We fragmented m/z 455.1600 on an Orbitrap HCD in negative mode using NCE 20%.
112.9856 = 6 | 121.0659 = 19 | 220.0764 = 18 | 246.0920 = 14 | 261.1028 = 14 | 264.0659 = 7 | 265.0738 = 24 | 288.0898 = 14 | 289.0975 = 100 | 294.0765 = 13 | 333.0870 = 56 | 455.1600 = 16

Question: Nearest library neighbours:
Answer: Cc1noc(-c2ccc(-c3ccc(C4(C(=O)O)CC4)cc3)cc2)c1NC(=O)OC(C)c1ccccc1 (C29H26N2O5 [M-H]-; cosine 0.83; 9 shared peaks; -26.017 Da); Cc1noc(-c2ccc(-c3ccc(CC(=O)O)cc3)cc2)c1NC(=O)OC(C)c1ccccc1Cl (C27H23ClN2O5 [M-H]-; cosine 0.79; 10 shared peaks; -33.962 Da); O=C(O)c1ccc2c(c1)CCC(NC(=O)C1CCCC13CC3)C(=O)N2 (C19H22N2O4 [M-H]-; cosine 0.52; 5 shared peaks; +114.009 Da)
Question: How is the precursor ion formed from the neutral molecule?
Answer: [M-H]-
Question: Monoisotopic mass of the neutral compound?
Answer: 456.1685
Question: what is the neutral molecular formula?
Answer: C27H24N2O5
Question: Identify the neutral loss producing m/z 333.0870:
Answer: C8H10O
Question: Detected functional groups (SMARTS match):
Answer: carboxylic acid, carbamate, benzene ring
Question: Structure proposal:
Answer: c1ccc(C(C)OC(=O)Nc2c(C)noc2-c2ccc(-c3ccc(CC(=O)O)cc3)cc2)cc1
